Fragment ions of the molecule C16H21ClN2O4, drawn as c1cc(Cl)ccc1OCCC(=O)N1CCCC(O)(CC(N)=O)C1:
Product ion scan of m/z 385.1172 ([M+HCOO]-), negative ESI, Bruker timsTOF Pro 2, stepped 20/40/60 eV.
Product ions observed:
126.9955 999
152.0714 90
211.1086 107
